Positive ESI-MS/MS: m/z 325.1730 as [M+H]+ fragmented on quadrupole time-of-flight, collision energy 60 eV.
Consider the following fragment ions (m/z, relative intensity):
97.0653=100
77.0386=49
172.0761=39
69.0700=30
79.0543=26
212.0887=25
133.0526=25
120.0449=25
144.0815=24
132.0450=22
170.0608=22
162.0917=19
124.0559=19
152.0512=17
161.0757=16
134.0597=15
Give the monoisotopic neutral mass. 324.1649. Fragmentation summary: 172.0761 C11H10NO+; 97.0653 C6H9O+; 77.0386 C6H5+. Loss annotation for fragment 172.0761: C6H13F2NO. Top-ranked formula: C17H22F2N2O2. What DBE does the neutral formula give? 7. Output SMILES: CC1(C)CC1C(=O)NC1CCN(c2ccccc2OC(F)F)C1.
